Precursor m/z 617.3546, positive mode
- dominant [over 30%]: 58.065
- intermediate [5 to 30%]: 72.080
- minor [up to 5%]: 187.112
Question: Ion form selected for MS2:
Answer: [M+H]+
Question: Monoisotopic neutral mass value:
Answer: 616.3472
Question: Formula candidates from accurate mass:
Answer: C32H48N4O8 (+0.2 ppm), C20H48F4N10O5S (+1.2 ppm), C26H49N8O7P (+1.9 ppm), C23H50F5N6O5P (-4.4 ppm); 181 CHNOPSFCl formulas within 5 ppm
Question: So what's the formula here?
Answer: C32H48N4O8
Question: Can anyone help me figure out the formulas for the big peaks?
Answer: 72.080 C4H10N+; 58.065 C3H8N+
Question: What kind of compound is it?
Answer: Phenylpropanoids and polyketides / Macrolactams
Question: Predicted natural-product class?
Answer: Polyketides / Macrolides
Question: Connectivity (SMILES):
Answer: COC1C=CC=C(C)C(=O)NC2=CC(=O)C(NCCN(C)C)=C(CC(C)CC(OC)C(O)C(C)C=C(C)C1OC(N)=O)C2=O
Question: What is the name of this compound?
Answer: alvespimycin
Question: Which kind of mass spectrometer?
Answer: Orbitrap ID-X
Question: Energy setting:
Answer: 20% (normalized)
